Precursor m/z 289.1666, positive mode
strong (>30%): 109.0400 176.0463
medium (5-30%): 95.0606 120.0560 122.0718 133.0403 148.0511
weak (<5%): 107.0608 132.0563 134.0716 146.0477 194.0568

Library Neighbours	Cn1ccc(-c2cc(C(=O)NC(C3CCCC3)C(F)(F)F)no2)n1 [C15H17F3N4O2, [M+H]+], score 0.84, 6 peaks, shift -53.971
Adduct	[M+H]+
Formula	C15H20N4O2
Precursor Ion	C15H21N4O2+
Fragments	176.0463 C8H6N3O2+, 148.0511 C7H6N3O+, 109.0400 C5H5N2O+
Groups	amide, pyrazole
Smiles	CC(C)C1CC1CNC(=O)c1cc(-c2ccn(C)n2)on1
Instrument	Bruker timsTOF Pro 2
Collision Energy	40 eV
Ccs	170.7
